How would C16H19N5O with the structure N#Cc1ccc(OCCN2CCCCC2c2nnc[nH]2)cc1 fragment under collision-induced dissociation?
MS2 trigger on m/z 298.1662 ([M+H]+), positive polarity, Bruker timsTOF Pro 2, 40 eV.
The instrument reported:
82.066   2 [C5H8N+]
83.073   21 [C5H9N+]
96.081   5 [C6H10N+]
110.097   3 [C7H12N+]
111.105   17 [C7H13N+]
146.061   3 [C9H8NO+]
201.103   5 [C12H13N2O+]
229.134   100 [C14H17N2O+]
Collision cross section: 176.6
